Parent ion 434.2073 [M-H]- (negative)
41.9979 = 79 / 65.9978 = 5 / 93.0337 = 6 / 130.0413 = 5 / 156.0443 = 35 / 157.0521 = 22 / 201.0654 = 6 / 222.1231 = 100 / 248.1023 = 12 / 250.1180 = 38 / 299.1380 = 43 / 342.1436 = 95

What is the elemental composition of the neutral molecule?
C25H29N3O4
Exercise: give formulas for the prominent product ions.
342.1436 C18H20N3O4-, 222.1231 C11H16N3O2-, 41.9979 CNO-
What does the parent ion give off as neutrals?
C7H8 (toluene) to 342.1436
Characteristic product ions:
41.9979 = cyanate
Annotated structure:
CC(C)OCCCN1CC2=C(C1=O)C(c1ccc(OCc3ccccc3)cc1)NC(=O)N2
Instrument:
Orbitrap ID-X
CE:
60% (normalized)
